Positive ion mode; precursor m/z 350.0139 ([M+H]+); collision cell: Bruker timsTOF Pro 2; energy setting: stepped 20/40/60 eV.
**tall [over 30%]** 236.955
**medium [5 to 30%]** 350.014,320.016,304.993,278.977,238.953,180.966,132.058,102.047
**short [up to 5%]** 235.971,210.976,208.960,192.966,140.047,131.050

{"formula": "C14H12BrN3O3", "smiles": "CCc1nonc1NC(=O)c1oc2ccc(Br)cc2c1C"}
